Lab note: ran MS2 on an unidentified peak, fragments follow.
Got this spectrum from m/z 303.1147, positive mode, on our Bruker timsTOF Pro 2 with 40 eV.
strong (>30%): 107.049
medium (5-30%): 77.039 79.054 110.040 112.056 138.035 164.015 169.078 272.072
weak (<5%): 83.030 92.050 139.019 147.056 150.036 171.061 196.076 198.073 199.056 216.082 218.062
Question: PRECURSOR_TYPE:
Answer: [M+H]+
Question: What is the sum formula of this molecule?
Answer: C16H15FN2O3
Question: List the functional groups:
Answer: amide; phenol; benzene ring; aryl fluoride
Question: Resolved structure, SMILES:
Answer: C(=O)(Cc1cccc(O)c1)Nc1ccc(F)c(C(=O)NC)c1
